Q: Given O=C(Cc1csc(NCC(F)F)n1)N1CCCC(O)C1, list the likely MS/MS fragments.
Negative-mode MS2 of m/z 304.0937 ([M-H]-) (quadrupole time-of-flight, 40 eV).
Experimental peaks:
tall, > 30 %	137.989 [C5H2N2OS-], 162.997 [C7H3N2OS-]
medium, 5–30 %	135.987 [C6H2NOS-], 183.004 [C7H4FN2OS-], 203.010 [C7H5F2N2OS-]
short, ≤ 5 %	82.984, 85.021, 105.027, 108.986 [C4HN2S-], 135.002
Ion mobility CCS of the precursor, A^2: 163.4
